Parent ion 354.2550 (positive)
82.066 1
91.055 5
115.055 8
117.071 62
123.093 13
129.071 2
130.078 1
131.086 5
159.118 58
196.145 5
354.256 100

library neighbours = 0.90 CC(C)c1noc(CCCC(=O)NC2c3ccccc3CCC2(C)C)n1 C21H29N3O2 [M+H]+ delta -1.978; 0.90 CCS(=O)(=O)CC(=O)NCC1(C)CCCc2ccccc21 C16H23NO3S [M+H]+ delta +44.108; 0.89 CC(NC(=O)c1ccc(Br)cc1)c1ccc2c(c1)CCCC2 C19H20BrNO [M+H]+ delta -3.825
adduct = [M+H]+
formula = C22H31N3O
fragments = 159.118 C12H15+, 123.093 C7H11N2+, 117.071 C9H9+
diagnostic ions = 91.055 = benzyl/tropylium
groups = amide; benzene ring; pyrazole
smiles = Cc1nn(C)c(C)c1CC(C)C(=O)NC1c2ccccc2CCC1(C)C
instrument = Bruker timsTOF Pro 2
collision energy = stepped 20/40/60 eV
ccs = 183.0
